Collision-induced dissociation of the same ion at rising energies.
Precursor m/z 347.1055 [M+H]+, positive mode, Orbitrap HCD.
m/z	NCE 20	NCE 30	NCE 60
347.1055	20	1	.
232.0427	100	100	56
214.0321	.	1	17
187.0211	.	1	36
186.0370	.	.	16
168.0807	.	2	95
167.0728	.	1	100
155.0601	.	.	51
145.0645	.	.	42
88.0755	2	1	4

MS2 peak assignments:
232.0427 C12H10NO2S+; 214.0321 C12H8NOS+; 186.0370 C11H8NS+; 168.0807 C12H10N+
Give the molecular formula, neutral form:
C17H18N2O4S
Proposed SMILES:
CC(C(=O)N1CCOCC1)N1c2cccc3cccc(c23)S1(=O)=O
Q: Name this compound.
2-[1-methyl-2-(4-morpholinyl)-2-oxoethyl]-2H-naphtho[1,8-cd]isothiazole 1,1-dioxide
